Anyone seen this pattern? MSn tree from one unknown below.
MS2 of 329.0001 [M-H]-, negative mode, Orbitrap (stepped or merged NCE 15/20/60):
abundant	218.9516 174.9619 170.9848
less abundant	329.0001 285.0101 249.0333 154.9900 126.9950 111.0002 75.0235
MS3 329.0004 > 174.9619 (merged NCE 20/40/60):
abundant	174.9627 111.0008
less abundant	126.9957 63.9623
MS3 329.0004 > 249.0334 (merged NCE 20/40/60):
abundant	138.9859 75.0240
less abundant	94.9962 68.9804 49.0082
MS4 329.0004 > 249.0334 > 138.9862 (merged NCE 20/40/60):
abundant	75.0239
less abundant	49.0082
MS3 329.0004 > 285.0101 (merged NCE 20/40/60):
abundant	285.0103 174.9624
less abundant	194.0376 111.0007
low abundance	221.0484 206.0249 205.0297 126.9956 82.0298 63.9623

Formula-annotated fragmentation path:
C12H10ClN2O5S- -(C6H6N2O3)-> C6H4ClO2S-
C12H10ClN2O5S- -(CHClO2)-> C11H9N2O3S- -(C5H6N2O)-> C6H3O2S-
C12H10ClN2O5S- -(CO2)-> C11H10ClN2O3S-
Q: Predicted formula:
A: C12H11ClN2O5S
Q: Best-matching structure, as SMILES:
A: OC(=O)c1ccc(S(=O)(=O)Nc2cnoc2CC)cc1Cl
Q: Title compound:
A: 2-chloro-4-[(5-ethyl-1,2-oxazol-4-yl)sulfamoyl]benzoic acid
